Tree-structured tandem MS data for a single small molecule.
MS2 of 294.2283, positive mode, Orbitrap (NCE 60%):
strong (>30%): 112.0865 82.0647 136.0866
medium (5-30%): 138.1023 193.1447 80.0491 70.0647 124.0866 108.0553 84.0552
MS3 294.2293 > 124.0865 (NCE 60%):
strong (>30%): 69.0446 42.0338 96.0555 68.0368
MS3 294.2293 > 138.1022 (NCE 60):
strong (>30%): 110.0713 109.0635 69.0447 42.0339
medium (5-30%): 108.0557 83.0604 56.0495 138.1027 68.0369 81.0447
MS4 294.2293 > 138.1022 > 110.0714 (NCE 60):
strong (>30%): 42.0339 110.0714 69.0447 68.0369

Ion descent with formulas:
C15H28N5O+ -(C9H18N2O)-> C6H10N3+
C15H28N5O+ -(C8H16N2O)-> C7H12N3+ -(C2H4)-> C5H8N3+
Adduct: [M+H]+
Formula: C15H27N5O
Smiles: CCN(CC)C(=O)CN1CCN(c2nccn2CC)CC1
